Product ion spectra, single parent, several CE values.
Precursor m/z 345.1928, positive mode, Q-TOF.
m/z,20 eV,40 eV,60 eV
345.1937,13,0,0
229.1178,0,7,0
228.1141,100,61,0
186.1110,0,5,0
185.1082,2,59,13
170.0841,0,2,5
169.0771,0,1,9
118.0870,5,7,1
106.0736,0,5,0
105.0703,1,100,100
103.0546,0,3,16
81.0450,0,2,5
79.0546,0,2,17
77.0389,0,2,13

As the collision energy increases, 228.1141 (C13H14N3O+) gives way to 105.0703 (C8H9+) as the dominant ion.
{"adduct": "[M+H]+", "fragments": "228.1141 C13H14N3O+, 185.1082 C12H13N2+, 105.0703 C8H9+, 103.0546 C8H7+, 79.0546 C6H7+, 77.0389 C6H5+", "formula": "C18H24N4O3", "smiles": "O=C(NCc1nccn1CCc1ccccc1)N1CC(O)CC1CO"}
